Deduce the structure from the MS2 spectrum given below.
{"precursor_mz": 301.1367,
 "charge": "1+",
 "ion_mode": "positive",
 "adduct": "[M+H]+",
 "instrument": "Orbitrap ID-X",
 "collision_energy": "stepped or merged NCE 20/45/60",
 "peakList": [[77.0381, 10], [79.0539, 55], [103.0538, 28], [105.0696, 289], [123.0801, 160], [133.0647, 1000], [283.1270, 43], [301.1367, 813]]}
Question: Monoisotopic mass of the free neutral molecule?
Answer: 300.1296
Question: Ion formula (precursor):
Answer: C17H21N2OS+
Question: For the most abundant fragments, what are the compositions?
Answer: 283.1270 C17H19N2S+, 133.0647 C9H9O+, 105.0696 C8H9+
Question: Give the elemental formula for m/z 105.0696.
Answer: C8H9+
Question: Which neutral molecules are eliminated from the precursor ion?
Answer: H2O (water) to 283.1270
Question: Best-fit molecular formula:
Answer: C17H20N2OS
Question: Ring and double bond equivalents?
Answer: 9
Question: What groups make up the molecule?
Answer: amide; benzene ring; thiazole
Question: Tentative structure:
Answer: Cc1cc(C)cc(C(=O)Nc2nc3c(s2)CC(C)CC3)c1
